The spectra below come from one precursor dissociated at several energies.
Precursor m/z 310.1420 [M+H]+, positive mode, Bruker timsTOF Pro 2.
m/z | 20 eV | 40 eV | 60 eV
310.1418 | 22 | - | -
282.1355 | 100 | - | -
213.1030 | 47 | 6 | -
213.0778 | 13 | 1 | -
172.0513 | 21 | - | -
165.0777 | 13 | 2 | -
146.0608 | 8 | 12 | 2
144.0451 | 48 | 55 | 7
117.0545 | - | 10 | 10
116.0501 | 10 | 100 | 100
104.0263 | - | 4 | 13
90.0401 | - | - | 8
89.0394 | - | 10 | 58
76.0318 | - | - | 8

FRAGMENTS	213.0778 C11H9N4O+, 172.0513 C9H6N3O+, 165.0777 C7H9N4O+, 146.0608 C9H8NO+, 144.0451 C9H6NO+, 116.0501 C8H6N+, 104.0263 C5H2N3+, 89.0394 C7H5+
FORMULA	C15H15N7O
SMILES	O=C(c1ccccc1-n1ccnn1)N1CCC(n2cncn2)C1
